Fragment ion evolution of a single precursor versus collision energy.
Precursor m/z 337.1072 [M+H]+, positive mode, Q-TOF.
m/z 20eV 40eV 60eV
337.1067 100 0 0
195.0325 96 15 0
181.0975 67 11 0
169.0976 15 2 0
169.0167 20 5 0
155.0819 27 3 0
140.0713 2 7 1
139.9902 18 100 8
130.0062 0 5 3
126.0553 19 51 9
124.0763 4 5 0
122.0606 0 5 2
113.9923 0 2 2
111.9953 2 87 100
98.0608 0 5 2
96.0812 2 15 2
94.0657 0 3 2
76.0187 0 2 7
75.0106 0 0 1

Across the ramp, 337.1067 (C15H18ClN4O3+) is the base peak at the low end and 111.9953 (C5H3ClN+) at the high end.
formula: C15H17ClN4O3
smiles: CNC(=O)C1CC(=O)N(C2CN(C(=O)c3ccc(Cl)cn3)C2)C1
name: 1-[1-(5-chloropyridine-2-carbonyl)azetidin-3-yl]-N-methyl-5-oxopyrrolidine-3-carboxamide
